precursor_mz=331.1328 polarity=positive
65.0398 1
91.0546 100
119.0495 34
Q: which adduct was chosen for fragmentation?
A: [M+H]+
Q: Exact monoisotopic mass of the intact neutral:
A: 330.1247
Q: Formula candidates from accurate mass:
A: C13H28FO2PS2 (+0.9 ppm), C17H19ClN4O (+2.4 ppm), C13H25F2O3PS (+7.6 ppm), C9H20F2N6O3S (-9.2 ppm), C17H24F2S2 (-9.8 ppm); 64 CHNOPSFCl formulas within 10 ppm
Q: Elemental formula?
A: C17H19ClN4O
Q: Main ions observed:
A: 119.0495 C8H7O+; 91.0546 C7H7+
Q: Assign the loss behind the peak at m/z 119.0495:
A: C9H13ClN4
Q: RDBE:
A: 10
Q: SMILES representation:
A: Cc1ccc(C(=O)N2CCC(Nc3ncc(Cl)cn3)CC2)cc1
Q: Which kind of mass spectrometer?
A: Bruker timsTOF Pro 2
Q: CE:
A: 60 eV
Q: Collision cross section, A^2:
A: 183.8
